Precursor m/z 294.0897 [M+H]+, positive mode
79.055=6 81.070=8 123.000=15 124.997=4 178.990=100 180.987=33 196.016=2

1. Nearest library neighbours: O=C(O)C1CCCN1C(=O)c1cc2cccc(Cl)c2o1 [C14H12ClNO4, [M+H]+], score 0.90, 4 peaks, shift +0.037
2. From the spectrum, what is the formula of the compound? C15H16ClNO3
3. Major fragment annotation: 178.990 C9H4ClO2+, 123.000 C7H4Cl+, 81.070 C6H9+
4. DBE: 8
5. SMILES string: O=C(NCC(CO)C1CC1)c1oc2ccccc2c1Cl
6. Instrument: Bruker timsTOF Pro 2
7. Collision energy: 40 eV
8. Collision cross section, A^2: 164.4
